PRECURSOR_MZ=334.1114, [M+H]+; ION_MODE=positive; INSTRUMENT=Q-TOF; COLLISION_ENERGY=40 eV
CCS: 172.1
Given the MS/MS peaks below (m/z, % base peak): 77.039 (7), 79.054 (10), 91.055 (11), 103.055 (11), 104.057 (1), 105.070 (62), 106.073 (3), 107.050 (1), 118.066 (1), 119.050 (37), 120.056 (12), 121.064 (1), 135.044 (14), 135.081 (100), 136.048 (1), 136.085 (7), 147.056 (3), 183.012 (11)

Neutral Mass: 333.1035
Precursor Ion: C17H20NO4S+
Formula: C17H19NO4S
Groups: methoxy, sulfonamide, benzene ring
Smiles: c1ccc(CCNS(=O)(=O)c2ccc3c(c2)CCO3)c(OC)c1
